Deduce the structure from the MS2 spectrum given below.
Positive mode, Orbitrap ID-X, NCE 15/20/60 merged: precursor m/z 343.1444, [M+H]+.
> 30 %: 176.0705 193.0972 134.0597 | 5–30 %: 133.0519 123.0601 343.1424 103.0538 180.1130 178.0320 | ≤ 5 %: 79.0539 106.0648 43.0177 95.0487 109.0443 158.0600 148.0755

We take [M+H]+, so the intact neutral weighs 343.1444 - 1.0073 = 342.1371 Da.
formula_candidates=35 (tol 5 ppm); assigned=C19H19FN2O3; error=-2.5 ppm; rdbe=11
Formulas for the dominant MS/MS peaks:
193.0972 C10H13N2O2+, loss of C9H7FO
176.0705 C10H10NO2+, loss of C9H10FNO
134.0597 C8H8NO+, loss of C11H12FNO2
133.0519 C8H7NO+, loss of C11H13FNO2
123.0601 C8H8F+, loss of C11H12N2O3
Putative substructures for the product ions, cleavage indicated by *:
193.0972 *NCc1ccc(-c2c(C)noc2C)o1
176.0705 *Cc1ccc(-c2c(C)noc2C)o1
123.0601 *CCc1ccccc1F
All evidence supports C19H19FN2O3 with the connectivity Cc1noc(C)c1-c1ccc(CNC(=O)CCc2ccccc2F)o1.
A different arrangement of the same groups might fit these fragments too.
